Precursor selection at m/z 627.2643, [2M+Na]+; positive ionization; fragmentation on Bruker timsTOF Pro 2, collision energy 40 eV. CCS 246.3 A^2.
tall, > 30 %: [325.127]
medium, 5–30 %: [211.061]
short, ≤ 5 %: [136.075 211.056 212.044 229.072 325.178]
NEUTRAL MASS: 302.1379
FORMULA: C15H18N4O3
GROUPS: carboxylic acid; amide; benzene ring
SMILES: CCC(C)(CC(=O)O)NC(=O)c1cnn(-c2ccccc2)n1
